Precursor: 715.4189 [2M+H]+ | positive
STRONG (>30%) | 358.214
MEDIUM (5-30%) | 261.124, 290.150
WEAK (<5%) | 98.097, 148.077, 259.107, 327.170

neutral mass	357.2052
formula	C20H27N3O3
fragments	358.214 C20H28N3O3+; 327.170 C19H23N2O3+; 290.150 C15H20N3O3+; 261.124 C14H17N2O3+
smiles	CNC(=O)c1ccc(CN(C)C(=O)C2CC(=O)N(C3CCCC3)C2)cc1
instrument	Bruker timsTOF Pro 2
collision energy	40 eV
ccs	257.9
